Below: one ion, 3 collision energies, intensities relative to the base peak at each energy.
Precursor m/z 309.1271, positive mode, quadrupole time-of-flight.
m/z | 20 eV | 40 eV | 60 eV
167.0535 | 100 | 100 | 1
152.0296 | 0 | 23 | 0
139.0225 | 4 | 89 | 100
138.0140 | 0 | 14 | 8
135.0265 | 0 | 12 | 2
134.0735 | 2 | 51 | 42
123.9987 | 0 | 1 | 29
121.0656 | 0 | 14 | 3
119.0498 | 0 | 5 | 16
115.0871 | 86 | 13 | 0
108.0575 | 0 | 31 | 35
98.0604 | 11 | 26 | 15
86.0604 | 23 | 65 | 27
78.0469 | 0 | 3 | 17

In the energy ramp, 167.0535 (C9H11OS+) starts as the base peak and 139.0225 (C7H7OS+) ends as it.
Adduct: [M+H]+
Fragments: 167.0535 C9H11OS+; 152.0296 C8H8OS+; 139.0225 C7H7OS+; 138.0140 C7H6OS+; 135.0265 C8H7S+; 123.9987 C6H4OS+; 115.0871 C5H11N2O+; 108.0575 C7H8O+
Formula: C15H20N2O3S
Smiles: COc1ccc(SC(C)C(=O)N2CCNC(=O)CC2)cc1
